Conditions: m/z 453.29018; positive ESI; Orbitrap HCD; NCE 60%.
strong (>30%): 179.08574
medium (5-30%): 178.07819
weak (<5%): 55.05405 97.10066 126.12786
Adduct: [M+H]+
Neutral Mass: 452.2828
Formula: C31H36N2O
Smiles: Cc1cc(C)c(NC(=O)N(Cc2ccc3c(c2)Cc2ccccc2-3)C2CCCCCC2)c(C)c1
